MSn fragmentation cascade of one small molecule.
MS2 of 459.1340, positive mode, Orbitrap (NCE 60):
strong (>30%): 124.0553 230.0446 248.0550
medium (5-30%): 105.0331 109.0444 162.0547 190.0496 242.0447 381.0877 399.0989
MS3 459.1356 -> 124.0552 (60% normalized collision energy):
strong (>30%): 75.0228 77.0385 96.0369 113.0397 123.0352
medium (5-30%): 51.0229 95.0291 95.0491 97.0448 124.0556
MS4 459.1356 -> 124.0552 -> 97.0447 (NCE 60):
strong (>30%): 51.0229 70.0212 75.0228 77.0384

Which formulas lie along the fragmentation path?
C26H20FN2O5+ -(C19H13NO5)-> C7H7FN+ -(CHN)-> C6H6F+
How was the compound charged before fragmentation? [M+H]+. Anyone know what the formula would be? C26H19FN2O5. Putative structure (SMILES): O=C(Cn1cc(C(=O)c2ccccc2)c(=O)c2cc3c(cc21)OCCO3)Nc1ccc(F)cc1.
